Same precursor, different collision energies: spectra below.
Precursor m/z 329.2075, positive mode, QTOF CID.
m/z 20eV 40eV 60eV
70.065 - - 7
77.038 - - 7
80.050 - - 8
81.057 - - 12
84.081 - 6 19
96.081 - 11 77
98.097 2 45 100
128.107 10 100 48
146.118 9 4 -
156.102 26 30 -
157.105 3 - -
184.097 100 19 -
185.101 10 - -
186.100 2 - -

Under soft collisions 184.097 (C9H14NO3+) leads; under hard collisions 98.097 (C6H12N+) leads.
1. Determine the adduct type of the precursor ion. [M+H]+
2. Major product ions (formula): 184.097 C9H14NO3+; 156.102 C8H14NO2+; 128.107 C7H14NO+; 98.097 C6H12N+; 96.081 C6H10N+; 84.081 C5H10N+; 81.057 C5H7N+
3. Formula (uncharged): C16H28N2O5
4. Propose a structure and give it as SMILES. COC1CCCCN(CC(=O)N2CCC(OCCO)CC2)C1=O
